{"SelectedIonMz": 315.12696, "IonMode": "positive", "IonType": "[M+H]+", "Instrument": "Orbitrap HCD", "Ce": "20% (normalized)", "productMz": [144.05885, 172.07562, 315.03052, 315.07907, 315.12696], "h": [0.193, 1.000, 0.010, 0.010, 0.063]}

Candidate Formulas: C16H18N4OS (-1.4 ppm), C8H20ClFN8S (-2.3 ppm), C11H21F2N2O4P (-3.2 ppm); 20 CHNOPSFCl formulas within 5 ppm
Formula: C16H18N4OS
Fragments: 172.07562 C11H10NO+, 144.05885 C5H10N3S+
Groups: thioether, benzene ring
Smiles: CCn1c(C)nnc1SCc1nc(-c2ccccc2)oc1C
